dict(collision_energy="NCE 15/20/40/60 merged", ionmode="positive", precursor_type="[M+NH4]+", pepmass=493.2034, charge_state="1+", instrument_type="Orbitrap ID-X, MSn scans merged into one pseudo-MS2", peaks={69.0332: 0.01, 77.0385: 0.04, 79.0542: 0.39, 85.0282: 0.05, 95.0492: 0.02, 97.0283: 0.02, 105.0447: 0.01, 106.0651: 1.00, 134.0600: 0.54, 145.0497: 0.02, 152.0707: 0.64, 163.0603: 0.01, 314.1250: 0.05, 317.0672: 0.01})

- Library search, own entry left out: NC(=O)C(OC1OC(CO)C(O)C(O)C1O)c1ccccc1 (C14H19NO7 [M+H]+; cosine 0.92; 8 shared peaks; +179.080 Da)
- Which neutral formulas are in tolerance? C16H31ClF5N3O3S (+0.2 ppm), C20H29NO12 (+1.3 ppm), C17H21F4N9O3 (-1.6 ppm), C16H29Cl2F2N7O3 (+3.9 ppm); 130 CHNOPSFCl formulas within 5 ppm
- What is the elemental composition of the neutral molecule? C20H29NO12
- What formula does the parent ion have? C20H33N2O12+
- Determine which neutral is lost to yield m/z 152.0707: C12H23NO10
- Which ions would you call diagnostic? 77.0385 = phenyl
- What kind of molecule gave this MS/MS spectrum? Fatty acyl glycosides
- Structure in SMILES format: NC(=O)C(OC1OC(COC2OC(CO)C(O)C(O)C2O)C(O)C(O)C1O)c1ccccc1
